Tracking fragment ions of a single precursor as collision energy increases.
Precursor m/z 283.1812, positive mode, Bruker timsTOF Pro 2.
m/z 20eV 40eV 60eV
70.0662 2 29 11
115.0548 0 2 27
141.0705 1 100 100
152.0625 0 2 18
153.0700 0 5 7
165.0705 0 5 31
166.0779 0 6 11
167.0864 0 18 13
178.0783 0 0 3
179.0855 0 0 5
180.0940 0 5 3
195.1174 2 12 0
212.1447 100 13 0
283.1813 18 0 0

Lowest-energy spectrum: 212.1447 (C15H18N+) on top. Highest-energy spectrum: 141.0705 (C11H9+) on top.
adduct	[M+H]+
fragments	212.1447 C15H18N+, 195.1174 C15H15+, 167.0864 C13H11+, 166.0779 C13H10+, 165.0705 C13H9+, 152.0625 C12H8+, 141.0705 C11H9+, 70.0662 C4H8N+
formula	C18H22N2O
smiles	c1ccc2ccc(CC3CCCN3C(=O)C(C)N)cc2c1
